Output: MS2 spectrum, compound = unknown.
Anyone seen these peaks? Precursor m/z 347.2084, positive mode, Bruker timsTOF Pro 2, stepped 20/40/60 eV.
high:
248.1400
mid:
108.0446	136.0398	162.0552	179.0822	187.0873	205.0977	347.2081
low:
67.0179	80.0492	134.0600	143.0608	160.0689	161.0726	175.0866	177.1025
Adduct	[M+H]+
Neutral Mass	346.2005
Fragments	248.1400 C13H18N3O2+; 205.0977 C11H13N2O2+; 187.0873 C11H11N2O+; 179.0822 C9H11N2O2+; 162.0552 C9H8NO2+; 161.0726 C9H9N2O+; 136.0398 C7H6NO2+; 108.0446 C6H6NO+
Formula	C18H26N4O3
Rdbe	8
Smiles	O=C(c1cc(C)nc(O)c1)N1CCN(C(C)C(=O)N2CCCC2)CC1
